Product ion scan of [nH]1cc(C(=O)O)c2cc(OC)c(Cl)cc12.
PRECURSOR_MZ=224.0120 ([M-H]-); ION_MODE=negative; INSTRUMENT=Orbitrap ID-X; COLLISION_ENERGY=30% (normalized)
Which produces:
164.9980 [1.00] <C8H4ClNO->
208.9878 [0.45] <C9H4ClNO3->
180.0215 [0.11] <C9H7ClNO->
224.0114 [0.03] <C10H7ClNO3->
